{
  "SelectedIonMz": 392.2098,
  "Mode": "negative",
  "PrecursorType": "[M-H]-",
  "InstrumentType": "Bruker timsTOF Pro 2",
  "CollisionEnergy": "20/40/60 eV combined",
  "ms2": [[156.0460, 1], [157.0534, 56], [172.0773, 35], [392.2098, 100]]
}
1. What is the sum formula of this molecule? C22H27N5O2
2. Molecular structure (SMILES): COc1ccc2cc(C(=O)NC3CCCN(c4cc(C)nn4C)C3)c(C)nc2c1
